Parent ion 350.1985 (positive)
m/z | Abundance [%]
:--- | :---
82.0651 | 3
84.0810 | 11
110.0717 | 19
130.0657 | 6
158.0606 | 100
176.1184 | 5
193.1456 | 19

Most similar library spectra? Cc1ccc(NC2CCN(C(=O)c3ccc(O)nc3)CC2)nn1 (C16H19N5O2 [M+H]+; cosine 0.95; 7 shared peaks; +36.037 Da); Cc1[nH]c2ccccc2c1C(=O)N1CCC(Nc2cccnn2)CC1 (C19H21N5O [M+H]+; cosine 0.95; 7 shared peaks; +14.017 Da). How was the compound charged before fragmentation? [M+H]+. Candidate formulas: C17H24FN5O2 (-0.5 ppm), C14H28ClF4N3 (+1.2 ppm), C19H28ClN3O (-2.5 ppm), C20H23N5O (+2.8 ppm), C9H25F2N7O5 (+7.7 ppm); 27 CHNOPSFCl formulas within 10 ppm. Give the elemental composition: C20H23N5O. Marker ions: 130.0657 = indolylmethyl (quinolinium); 84.0810 = tetrahydropyridinium (piperidine type). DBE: 12. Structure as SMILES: Cc1ccc(NC2CCN(C(=O)c3c(C)[nH]c4ccccc34)CC2)nn1. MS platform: Bruker timsTOF Pro 2. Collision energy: 40 eV. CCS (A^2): 184.2.
